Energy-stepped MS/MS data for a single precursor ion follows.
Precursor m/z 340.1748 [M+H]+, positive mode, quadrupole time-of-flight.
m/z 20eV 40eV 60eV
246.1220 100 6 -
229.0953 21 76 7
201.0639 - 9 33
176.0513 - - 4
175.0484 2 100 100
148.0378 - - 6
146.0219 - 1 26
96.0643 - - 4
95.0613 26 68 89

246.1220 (C11H15F3N3+) rules the low-energy spectrum, and 175.0484 (C7H6F3N2+) rules the high-energy one.
Fragments	246.1220 C11H15F3N3+, 229.0953 C11H12F3N2+, 201.0639 C9H8F3N2+, 175.0484 C7H6F3N2+, 146.0219 C6H3F3N+, 95.0613 C5H7N2+
Formula	C16H20F3N5
Smiles	Cc1n[nH]cc1CNC1CCN(c2ccc(C(F)(F)F)cn2)CC1
